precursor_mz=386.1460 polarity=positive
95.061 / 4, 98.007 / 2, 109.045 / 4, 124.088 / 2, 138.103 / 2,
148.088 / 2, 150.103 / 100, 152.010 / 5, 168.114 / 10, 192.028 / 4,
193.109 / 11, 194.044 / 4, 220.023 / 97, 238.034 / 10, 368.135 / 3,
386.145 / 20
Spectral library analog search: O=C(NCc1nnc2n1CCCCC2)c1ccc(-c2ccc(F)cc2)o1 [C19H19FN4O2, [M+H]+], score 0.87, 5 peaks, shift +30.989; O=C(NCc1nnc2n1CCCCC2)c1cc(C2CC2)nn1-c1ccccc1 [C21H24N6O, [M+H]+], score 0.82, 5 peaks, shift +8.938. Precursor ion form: [M+H]+. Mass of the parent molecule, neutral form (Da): 385.1373. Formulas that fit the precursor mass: C19H20FN5OS (+3.8 ppm), C16H24FN5OS2 (-5.0 ppm), C17H20N7O2P (-7.5 ppm), C21H21ClFN3O (+7.8 ppm); 106 CHNOPSFCl formulas within 10 ppm. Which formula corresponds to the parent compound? C19H20FN5OS. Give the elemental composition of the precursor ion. C19H21FN5OS+. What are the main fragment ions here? 238.034 C14H8NOS+; 220.023 C11H7FNOS+; 194.044 C10H9FNS+; 193.109 C9H13N4O+; 109.045 C7H6F+. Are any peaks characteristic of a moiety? 109.045 = fluorobenzyl. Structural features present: amide, benzene ring, thiazole, aryl fluoride. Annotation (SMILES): CCc1nc2n(n1)CC(NC(=O)c1csc(Cc3ccc(F)cc3)n1)CC2. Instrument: Bruker timsTOF Pro 2. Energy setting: 40 eV. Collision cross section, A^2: 196.9.
